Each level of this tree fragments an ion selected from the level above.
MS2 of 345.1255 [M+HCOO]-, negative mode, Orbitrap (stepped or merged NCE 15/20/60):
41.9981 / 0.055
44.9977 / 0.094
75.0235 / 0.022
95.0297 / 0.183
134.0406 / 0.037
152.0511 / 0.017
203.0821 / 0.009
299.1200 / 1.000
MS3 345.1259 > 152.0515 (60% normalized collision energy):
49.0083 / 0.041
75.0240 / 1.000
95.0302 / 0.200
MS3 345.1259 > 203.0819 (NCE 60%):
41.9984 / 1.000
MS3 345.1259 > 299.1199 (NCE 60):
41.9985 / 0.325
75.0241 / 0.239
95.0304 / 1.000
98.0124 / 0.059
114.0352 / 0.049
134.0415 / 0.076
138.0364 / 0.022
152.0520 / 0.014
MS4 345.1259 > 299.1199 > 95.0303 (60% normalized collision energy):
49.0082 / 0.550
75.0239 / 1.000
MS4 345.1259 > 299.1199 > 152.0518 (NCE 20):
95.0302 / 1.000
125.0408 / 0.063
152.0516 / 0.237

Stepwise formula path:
C18H18FN2O4- -(C10H11NO3)-> C8H7FNO-
C18H18FN2O4- -(C7H7FO2)-> C11H11N2O2-
C18H18FN2O4- -(CH2O2)-> C17H16FN2O2- -(C11H12N2O2)-> C6H4F-
C18H18FN2O4- -(CH2O2)-> C17H16FN2O2- -(C9H9NO)-> C8H7FNO-
Formula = C17H17FN2O2
Smiles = CC(NC(=O)CNC(=O)c1cccc(F)c1)c1ccccc1
